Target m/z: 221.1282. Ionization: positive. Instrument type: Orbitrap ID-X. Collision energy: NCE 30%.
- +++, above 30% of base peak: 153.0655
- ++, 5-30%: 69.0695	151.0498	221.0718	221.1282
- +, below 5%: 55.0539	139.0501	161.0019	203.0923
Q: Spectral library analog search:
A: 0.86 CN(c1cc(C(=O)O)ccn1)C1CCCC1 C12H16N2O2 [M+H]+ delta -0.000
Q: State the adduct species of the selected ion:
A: [M+H]+
Q: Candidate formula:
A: C12H16N2O2
Q: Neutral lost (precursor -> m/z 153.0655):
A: C5H8
Q: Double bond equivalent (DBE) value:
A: 6
Q: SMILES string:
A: N1(c2cc(C(=O)O)ccn2)CCCC1CC
